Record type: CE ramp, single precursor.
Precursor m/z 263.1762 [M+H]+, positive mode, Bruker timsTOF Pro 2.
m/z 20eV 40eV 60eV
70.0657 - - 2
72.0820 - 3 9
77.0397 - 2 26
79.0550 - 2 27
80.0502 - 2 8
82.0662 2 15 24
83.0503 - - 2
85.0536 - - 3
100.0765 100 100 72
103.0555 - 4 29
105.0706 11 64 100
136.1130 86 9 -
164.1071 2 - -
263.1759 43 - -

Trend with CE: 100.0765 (C5H10NO+) dominant early, 105.0706 (C8H9+) dominant late.
1. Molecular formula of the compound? C15H22N2O2
2. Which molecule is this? (2R,3S)-N,2-dimethyl-N-(2-phenylethyl)morpholine-3-carboxamide
3. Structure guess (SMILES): C1(C)OCCNC1C(=O)N(C)CCc1ccccc1
